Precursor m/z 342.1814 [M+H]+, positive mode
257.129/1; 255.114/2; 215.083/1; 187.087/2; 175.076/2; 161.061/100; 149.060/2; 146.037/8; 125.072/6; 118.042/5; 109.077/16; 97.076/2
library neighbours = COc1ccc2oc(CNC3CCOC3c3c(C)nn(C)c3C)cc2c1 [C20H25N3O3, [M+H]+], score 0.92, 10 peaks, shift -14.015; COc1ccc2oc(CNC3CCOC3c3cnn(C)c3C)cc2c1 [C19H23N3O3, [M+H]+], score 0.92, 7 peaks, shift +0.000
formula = C19H23N3O3
fragments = 161.061 C10H9O2+, 125.072 C6H9N2O+, 109.077 C6H9N2+
groups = methoxy; secondary amine; benzene ring; furan; pyrazole
smiles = n1c(C)c(C2OCCC2NCc2cc3cc(OC)ccc3o2)cn1C
instrument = Bruker timsTOF Pro 2
collision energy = 40 eV
ccs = 185.9
